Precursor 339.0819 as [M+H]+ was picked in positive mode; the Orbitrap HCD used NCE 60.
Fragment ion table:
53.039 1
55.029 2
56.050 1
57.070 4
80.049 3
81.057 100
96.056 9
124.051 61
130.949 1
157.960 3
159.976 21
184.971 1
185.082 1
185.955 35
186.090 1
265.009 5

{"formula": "C14H19BrN4O", "fragments": "185.955 C6H5BrNO+, 159.976 C5H7BrN+, 124.051 C5H6N3O+, 96.056 C4H6N3+, 81.057 C5H7N+", "smiles": "CCC(C)n1nc(NC(=O)c2cc(Br)cn2C)cc1C"}
